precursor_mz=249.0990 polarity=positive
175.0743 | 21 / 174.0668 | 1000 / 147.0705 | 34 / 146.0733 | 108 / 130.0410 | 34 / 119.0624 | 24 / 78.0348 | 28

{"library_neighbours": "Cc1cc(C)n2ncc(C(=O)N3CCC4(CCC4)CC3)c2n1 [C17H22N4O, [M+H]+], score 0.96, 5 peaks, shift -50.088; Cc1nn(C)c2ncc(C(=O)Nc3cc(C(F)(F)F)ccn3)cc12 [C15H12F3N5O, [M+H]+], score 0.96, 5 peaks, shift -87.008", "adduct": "[M+H]+", "neutral_mass": "248.0909", "formula": "C11H12N4O3", "fragments": "174.0668 C9H8N3O+, 130.0410 C7H4N3+", "neutral_losses": "C2H5NO2 (glycine) to 174.0668", "rdbe": "8", "smiles": "Cc1cc(C)n2ncc(C(=O)NCC(=O)O)c2n1", "instrument": "Bruker timsTOF Pro 2", "collision_energy": "40 eV", "ccs": "152.6"}
